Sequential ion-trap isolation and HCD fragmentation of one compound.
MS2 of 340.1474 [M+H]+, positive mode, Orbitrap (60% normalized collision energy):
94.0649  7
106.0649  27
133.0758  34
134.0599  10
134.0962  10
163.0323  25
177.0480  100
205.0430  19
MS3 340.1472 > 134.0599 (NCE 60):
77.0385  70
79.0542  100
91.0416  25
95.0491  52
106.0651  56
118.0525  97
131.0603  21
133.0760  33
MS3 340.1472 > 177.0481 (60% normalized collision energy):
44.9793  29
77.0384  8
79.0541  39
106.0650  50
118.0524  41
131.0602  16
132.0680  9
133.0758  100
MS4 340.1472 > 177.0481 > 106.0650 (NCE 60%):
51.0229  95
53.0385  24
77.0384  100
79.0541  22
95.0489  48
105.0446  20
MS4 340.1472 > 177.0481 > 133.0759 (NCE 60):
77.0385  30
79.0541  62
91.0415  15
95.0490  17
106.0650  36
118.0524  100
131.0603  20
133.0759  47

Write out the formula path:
C19H22N3OS+ -(C11H14N2S)-> C8H8NO+
C19H22N3OS+ -(C10H13NO)-> C9H9N2S+ -(C2HNS)-> C7H8N+
C19H22N3OS+ -(C10H13NO)-> C9H9N2S+ -(CS)-> C8H9N2+
What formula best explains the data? C19H21N3OS. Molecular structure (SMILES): Cc1cccc2[nH]c(SCC(=O)N(c3ccccc3)C(C)C)nc12.
